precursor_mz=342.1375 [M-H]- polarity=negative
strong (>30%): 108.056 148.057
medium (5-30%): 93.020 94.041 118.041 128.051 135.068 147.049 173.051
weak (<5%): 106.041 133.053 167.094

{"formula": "C17H18FN5O2", "precursor_ion": "C17H17FN5O2-", "fragments": "148.057 C9H7FN-; 135.068 C6H7N4-; 108.056 C5H6N3-", "rdbe": "11", "name": "6-fluoro-2-[(2S,4R)-4-methoxy-2-(1H-1,2,4-triazol-5-yl)pyrrolidine-1-carbonyl]-4-methyl-1H-indole", "smiles": "COC1CC(c2ncn[nH]2)N(C(=O)c2cc3c(C)cc(F)cc3[nH]2)C1", "instrument": "Bruker timsTOF Pro 2", "collision_energy": "60 eV", "ccs": "181.1"}
